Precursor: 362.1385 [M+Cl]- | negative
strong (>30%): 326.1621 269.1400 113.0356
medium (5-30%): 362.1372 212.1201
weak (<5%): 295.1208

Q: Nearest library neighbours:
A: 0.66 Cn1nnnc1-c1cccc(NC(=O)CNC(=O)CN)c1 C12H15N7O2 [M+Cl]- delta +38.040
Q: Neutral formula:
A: C17H21N5O2
Q: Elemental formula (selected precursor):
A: C17H21ClN5O2-
Q: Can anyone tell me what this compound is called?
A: N-(4-{5H,6H,7H,8H-imidazo[1,5-a]pyridin-3-yl}phenyl)-2-[(methylcarbamoyl)amino]acetamide
Q: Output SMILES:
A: CNC(=O)NCC(=O)Nc1ccc(-c2ncc3n2CCCC3)cc1
Q: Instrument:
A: Bruker timsTOF Pro 2
Q: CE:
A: 20 eV
Q: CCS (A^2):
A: 198.1
